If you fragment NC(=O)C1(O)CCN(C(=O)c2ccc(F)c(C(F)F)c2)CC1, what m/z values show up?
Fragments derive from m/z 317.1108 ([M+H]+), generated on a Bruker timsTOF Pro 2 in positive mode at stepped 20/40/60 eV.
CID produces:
m/z 95.030/3 | 98.061/9 C5H8NO+ | 109.077/5 | 110.061/9 | 125.020/5 C7H3F2+ | 127.088/8 C6H11N2O+ | 145.027/66 C7H4F3+ | 173.022/100 | 190.048/4 C8H7F3NO+ | 272.090/10 C13H13F3NO2+ | 317.112/24 C14H16F3N2O3+.
CCS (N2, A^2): 168.7
